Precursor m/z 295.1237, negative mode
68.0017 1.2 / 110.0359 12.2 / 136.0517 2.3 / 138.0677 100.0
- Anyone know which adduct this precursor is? [M-H]-
- Provide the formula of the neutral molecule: C13H20N4O2S
- Output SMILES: CC(C)(C)CC(=O)N1CCCC1C(=O)Nc1nncs1
- Which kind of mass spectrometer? Bruker timsTOF Pro 2
- Collision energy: 60 eV
- CCS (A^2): 170.9
